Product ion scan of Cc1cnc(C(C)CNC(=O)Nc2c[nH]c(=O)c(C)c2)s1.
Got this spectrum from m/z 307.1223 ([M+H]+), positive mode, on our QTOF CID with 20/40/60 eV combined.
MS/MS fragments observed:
strong, over 30%: 151.051 [C7H7N2O2+] 140.053 [C7H10NS+] 183.059 [C8H11N2OS+] 157.080 [C7H13N2S+] 128.053 [C6H10NS+] 125.072 [C6H9N2O+]
medium, 5 to 30%: 133.040 [C7H5N2O+] 73.011
CCS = 173.9
